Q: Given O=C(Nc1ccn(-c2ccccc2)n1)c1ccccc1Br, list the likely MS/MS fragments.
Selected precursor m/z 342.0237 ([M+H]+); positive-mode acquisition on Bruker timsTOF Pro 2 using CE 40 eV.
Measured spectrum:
116.050 : 28; 142.053 : 11 <C9H6N2+>; 154.950 : 19 <C6H4Br+>; 182.945 : 72 <C7H4BrO+>; 324.013 : 100 <C16H11BrN3+>
CCS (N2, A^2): 169.3
